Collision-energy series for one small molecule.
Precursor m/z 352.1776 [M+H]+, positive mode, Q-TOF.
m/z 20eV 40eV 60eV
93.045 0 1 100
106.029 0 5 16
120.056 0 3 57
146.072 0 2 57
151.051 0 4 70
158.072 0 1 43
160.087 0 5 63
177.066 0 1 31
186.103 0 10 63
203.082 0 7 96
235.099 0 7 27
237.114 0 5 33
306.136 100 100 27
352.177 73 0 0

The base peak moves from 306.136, C17H16N5O+, at the lowest energy to 93.045, C5H5N2+, at the highest.
1. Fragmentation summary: 306.136 C17H16N5O+, 235.099 C14H11N4+, 203.082 C11H11N2O2+, 186.103 C11H12N3+, 177.066 C9H9N2O2+, 160.087 C9H10N3+, 158.072 C9H8N3+, 151.051 C7H7N2O2+
2. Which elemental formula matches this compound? C19H21N5O2
3. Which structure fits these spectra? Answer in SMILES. CCOC(=O)c1ccc(N2CCC(c3nnc4ccccn34)CC2)nc1
